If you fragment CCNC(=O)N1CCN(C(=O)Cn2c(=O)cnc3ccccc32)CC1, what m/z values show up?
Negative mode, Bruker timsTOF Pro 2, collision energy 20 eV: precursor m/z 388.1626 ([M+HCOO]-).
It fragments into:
mz_array <- c(271.121, 342.157, 159.056, 342.165)
intensity_array <- c(100, 42, 20, 6)
Ion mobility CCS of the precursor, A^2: 263.4
